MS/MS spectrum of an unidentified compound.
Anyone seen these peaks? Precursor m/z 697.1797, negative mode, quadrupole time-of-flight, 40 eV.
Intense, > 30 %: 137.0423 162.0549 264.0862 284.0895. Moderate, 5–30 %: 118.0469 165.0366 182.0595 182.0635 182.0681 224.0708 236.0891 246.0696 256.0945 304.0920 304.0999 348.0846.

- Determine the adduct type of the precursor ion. [2M-H]-
- Composition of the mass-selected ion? C30H29F8N2O8-
- Give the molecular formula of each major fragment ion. 137.0423 C5H7F2O2-, 118.0469 C5H6F2N-
- Neutral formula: C15H15F4NO4
- How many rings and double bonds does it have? 7
- What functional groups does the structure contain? carboxylic acid; amide; benzene ring; pyrrolidine; trifluoromethyl; aryl fluoride
- Predicted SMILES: Cc1ccc(F)c(OCC(=O)N2CCC(C(=O)O)(C(F)(F)F)C2)c1
- Compound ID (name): 1-[2-(2-fluoro-5-methylphenoxy)acetyl]-3-(trifluoromethyl)pyrrolidine-3-carboxylic acid
